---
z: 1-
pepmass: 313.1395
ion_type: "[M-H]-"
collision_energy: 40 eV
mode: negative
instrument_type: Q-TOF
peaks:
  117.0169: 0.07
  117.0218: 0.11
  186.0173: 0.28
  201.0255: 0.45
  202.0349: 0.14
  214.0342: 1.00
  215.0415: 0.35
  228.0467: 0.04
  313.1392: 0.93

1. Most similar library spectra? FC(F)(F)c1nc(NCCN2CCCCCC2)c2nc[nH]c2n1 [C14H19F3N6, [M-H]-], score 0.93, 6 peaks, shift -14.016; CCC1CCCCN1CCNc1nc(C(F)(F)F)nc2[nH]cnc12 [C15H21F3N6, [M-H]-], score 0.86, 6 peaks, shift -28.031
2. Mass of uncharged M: 314.1467
3. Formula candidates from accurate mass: C13H17F3N6 (+0.3 ppm), C16H27O2PS (-0.5 ppm), C13H25F2O4P (+2.9 ppm), C14H22N2O6 (-3.2 ppm), C11H19FN8S (+9.7 ppm); 39 CHNOPSFCl formulas within 10 ppm
4. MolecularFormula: C13H17F3N6
5. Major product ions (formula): 214.0342 C7H3F3N5-; 202.0349 C6H3F3N5-; 117.0218 C5HN4-
6. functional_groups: tertiary amine; piperidine; imidazole; pyrimidine; trifluoromethyl
7. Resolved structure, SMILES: FC(F)(F)c1nc(NCCN2CCCCC2)c2nc[nH]c2n1
